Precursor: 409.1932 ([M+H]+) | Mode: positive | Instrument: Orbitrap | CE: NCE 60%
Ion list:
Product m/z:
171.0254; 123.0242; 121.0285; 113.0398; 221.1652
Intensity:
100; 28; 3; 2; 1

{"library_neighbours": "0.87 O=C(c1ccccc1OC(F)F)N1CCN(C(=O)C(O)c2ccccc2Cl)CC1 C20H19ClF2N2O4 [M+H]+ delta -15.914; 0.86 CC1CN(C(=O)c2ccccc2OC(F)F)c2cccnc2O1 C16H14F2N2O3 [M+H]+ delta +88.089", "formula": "C21H26F2N2O4", "smiles": "O=C(C1CCCN1C(=O)c1ccccc1OC(F)F)N1CC(C2CCOCC2)C1", "name": "1-[2-(difluoromethoxy)benzoyl]-2-[3-(oxan-4-yl)azetidine-1-carbonyl]pyrrolidine"}
